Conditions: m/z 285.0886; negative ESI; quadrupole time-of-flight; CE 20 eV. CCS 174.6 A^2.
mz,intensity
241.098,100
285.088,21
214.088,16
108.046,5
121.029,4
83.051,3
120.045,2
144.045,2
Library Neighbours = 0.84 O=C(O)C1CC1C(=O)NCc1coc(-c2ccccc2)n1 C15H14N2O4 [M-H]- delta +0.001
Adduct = [M-H]-
Neutral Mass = 286.0954
Candidate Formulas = C7H16ClFN6O3 (+0.8 ppm), C15H14N2O4 (+1.8 ppm), C12H18ClF3O2 (+4.0 ppm); 40 CHNOPSFCl formulas within 10 ppm
Formula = C15H14N2O4
Precursor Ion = C15H13N2O4-
Fragments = 241.098 C14H13N2O2-; 108.046 C6H6NO-; 83.051 C5H7O-
Smiles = O=C(O)C1(C(=O)NCc2coc(-c3ccccc3)n2)CC1
